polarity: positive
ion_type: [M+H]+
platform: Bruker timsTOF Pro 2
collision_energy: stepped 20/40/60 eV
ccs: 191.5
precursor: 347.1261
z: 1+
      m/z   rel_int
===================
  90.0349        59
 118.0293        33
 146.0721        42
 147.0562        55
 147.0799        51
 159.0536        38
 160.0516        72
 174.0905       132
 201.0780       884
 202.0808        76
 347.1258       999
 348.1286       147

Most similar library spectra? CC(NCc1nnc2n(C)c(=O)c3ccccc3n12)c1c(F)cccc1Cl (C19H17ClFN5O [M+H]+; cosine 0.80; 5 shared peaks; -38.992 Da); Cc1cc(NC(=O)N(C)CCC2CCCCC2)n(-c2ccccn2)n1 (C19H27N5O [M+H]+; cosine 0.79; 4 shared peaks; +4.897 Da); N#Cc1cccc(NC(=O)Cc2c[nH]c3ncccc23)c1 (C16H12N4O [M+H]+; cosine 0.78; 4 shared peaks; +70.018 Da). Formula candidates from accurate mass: C13H25F2O4PS (+2.6 ppm), C18H14N6O2 (+2.9 ppm), C10H18F4N6OS (-3.1 ppm), C16H24FO3PS (+5.9 ppm), C17H18N2O6 (+6.8 ppm); 87 CHNOPSFCl formulas within 10 ppm. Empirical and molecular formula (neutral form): C18H14N6O2. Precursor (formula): C18H15N6O2+. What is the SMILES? Cn1cnnc1-c1cccc(NC(=O)c2cc(-c3cccnc3)on2)c1.
